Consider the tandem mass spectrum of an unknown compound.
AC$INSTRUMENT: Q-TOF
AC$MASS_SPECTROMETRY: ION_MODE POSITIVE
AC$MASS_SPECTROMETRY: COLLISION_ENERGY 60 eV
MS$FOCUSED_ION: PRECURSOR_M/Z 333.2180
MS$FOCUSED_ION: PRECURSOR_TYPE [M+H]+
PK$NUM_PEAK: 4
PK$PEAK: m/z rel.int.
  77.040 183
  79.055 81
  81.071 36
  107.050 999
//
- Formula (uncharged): C19H28N2O3
- Structure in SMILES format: C(c1cccc(O)c1)N(CC(=O)N(C)C1CC1)C1CCC(O)CC1
